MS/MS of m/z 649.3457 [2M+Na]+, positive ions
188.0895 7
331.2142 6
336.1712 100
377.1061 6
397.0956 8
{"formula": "C18H23N3O2", "instrument": "Bruker timsTOF Pro 2", "collision_energy": "20 eV", "ccs": "251.6"}
